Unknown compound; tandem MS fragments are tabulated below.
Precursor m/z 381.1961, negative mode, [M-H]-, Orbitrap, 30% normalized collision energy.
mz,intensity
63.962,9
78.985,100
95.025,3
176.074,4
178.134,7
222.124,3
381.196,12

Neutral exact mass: 382.2039. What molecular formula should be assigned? C18H30N4O3S. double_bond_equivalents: 6. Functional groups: sulfone; urea; piperidine; pyrazole. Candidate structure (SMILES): Cn1cc(NC(=O)N2CCCC(CS(C)(=O)=O)C2)c(C2CCCCC2)n1.
